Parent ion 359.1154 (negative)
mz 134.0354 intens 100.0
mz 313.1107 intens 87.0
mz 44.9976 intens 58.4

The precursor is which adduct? [M+HCOO]-
Provide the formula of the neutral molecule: C16H15FN4O2
Annotation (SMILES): O=C(CCn1ccn2nccc2c1=O)NCc1ccc(F)cc1
Instrument: Orbitrap ID-X
Energy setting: NCE 20%
